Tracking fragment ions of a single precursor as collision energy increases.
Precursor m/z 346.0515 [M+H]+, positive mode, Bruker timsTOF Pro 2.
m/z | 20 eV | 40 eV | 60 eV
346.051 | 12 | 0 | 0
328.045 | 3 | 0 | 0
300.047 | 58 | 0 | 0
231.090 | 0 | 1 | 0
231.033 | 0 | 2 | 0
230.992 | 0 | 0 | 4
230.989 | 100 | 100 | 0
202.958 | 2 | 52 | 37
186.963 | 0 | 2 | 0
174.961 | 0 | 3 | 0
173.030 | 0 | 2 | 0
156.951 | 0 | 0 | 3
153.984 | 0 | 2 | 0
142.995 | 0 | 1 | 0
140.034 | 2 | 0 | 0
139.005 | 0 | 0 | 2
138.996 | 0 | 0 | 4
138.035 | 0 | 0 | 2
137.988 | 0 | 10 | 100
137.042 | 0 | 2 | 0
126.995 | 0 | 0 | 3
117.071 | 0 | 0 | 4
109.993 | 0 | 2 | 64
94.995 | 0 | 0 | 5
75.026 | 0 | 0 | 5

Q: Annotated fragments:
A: 300.047 C13H15ClNO3S+, 230.989 C9H8ClO3S+, 202.958 C7H4ClO3S+
Q: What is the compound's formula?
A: C14H16ClNO5S
Q: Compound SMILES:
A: CCS(=O)(=O)c1ccc(Cl)c(C(=O)N2CCCC2C(=O)O)c1
